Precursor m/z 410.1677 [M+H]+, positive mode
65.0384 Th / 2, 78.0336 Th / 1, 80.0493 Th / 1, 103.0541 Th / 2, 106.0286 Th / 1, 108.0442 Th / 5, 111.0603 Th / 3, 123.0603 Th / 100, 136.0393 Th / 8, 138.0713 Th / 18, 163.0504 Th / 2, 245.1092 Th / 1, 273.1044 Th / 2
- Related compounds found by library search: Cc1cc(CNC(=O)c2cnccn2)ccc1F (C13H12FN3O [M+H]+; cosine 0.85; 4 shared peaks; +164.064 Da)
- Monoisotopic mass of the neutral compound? 409.1602
- Formulas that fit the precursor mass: C23H21F2N3O2 (+0.6 ppm), C13H27F4N5OS2 (+2.7 ppm), C13H22F3N9OS (-3.9 ppm), C19H30Cl2FNO3 (+4.3 ppm); 73 CHNOPSFCl formulas within 5 ppm
- Formula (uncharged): C23H21F2N3O2
- Note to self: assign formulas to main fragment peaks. 138.0713 C8H9FN+, 136.0393 C7H6NO2+, 123.0603 C8H8F+, 111.0603 C7H8F+, 108.0442 C6H6NO+
- Proposed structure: Cc1cc(CNC(=O)c2cncc(C(=O)NCc3ccc(F)c(C)c3)c2)ccc1F
- Instrument: Orbitrap ID-X
- Collision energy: NCE 60%
